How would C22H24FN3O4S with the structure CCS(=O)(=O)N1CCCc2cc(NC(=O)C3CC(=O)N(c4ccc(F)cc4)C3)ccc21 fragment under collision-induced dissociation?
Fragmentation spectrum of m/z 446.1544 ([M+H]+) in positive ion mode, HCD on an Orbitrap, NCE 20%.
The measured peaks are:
124.0556:16% C7H7FN+,
147.0919:2% C9H11N2+,
178.0664:3% C10H9FNO+,
229.0974:2% C13H13N2O2+,
241.0980:2%,
323.1058:12% C15H19N2O4S+,
353.1527:100%,
446.1533:4% C22H25FN3O4S+
